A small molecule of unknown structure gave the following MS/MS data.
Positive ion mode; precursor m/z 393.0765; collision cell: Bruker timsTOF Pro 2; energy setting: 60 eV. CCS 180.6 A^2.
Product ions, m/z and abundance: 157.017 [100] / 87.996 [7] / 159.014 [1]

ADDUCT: [M+H]+
FORMULA: C15H16ClF3N4OS
NAME: 1-(4-chloro-1,5-dimethyl-1H-pyrazole-3-carbonyl)-4-[4-(trifluoromethyl)-1,3-thiazol-2-yl]piperidine
SMILES: Cc1c(Cl)c(C(=O)N2CCC(c3nc(C(F)(F)F)cs3)CC2)nn1C
